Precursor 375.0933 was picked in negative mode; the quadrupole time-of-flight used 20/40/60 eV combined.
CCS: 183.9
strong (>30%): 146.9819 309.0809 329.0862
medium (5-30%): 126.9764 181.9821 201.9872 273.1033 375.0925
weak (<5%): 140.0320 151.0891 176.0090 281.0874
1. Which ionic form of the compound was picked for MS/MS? [M+HCOO]-
2. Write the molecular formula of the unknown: C15H17ClF2N2O2
3. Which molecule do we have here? 1-[(4-chloro-2,5-difluorophenyl)methyl]-3-{6-oxaspiro[2.5]octan-1-yl}urea
4. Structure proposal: O=C(NCc1cc(F)c(Cl)cc1F)NC1CC12CCOCC2
